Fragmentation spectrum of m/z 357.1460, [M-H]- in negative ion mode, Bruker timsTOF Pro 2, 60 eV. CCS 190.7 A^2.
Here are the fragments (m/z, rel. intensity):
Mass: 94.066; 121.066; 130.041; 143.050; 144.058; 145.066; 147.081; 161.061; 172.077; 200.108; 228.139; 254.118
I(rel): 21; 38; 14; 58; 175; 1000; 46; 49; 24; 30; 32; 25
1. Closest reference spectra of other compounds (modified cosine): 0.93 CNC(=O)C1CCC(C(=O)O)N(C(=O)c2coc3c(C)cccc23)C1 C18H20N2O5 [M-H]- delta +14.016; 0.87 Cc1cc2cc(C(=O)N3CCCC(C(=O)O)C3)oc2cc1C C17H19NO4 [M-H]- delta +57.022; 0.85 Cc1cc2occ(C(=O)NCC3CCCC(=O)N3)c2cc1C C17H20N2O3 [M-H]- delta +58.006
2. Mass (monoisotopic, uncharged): 358.1529
3. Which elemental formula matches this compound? C19H22N2O5
4. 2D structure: CNC(=O)C1CCC(C(=O)O)N(C(=O)c2coc3cc(C)c(C)cc23)C1
5. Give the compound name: (2S,5S)-1-(5,6-dimethyl-1-benzofuran-3-carbonyl)-5-(methylcarbamoyl)piperidine-2-carboxylic acid
